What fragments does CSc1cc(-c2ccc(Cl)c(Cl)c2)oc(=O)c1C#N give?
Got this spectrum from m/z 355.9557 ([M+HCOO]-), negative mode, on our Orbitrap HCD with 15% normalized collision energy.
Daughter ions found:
>30%: 44.9976
5-30%: 219.9715; 295.9333 [C12H4Cl2NO2S-]; 311.9651 [C13H8Cl2NO2S-]
<5%: 267.9755 [C12H8Cl2NS-]
